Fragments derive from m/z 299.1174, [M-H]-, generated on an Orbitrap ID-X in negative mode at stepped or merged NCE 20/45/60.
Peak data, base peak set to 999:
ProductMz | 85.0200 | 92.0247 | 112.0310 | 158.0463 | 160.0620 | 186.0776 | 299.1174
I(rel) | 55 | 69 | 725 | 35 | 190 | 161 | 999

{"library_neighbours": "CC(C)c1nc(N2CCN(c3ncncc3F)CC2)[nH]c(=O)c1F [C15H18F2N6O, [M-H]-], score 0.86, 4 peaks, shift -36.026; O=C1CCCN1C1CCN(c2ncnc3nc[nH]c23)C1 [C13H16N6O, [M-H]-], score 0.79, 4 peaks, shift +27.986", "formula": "C13H13FN8", "fragments": "186.0776 C9H8N5-, 112.0310 C4H3FN3-, 92.0247 C4H2N3-", "smiles": "Fc1cnc(N2CCN(c3ncnc4nc[nH]c34)CC2)nc1"}
